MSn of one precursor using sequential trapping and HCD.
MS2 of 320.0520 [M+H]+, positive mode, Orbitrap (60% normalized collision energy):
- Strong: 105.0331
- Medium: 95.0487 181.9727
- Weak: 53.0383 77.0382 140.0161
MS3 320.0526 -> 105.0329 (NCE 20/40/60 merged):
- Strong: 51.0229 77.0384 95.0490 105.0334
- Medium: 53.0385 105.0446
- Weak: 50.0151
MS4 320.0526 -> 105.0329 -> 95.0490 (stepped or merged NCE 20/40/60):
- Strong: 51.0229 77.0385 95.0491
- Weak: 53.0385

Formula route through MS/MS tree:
C14H14N3O2S2+ -(C7H9N3OS2)-> C7H5O+
1. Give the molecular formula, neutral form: C14H13N3O2S2
2. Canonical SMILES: Cc1cc(C(N)=O)c(NC(=S)NC(=O)c2ccccc2)s1
